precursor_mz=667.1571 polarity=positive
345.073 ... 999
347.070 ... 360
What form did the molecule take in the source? [2M+Na]+
Formula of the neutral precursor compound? C14H15ClN4O3
Elemental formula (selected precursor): C28H30Cl2N8NaO6+
Which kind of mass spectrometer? Bruker timsTOF Pro 2
Energy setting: stepped 20/40/60 eV
Collision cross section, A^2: 242.3
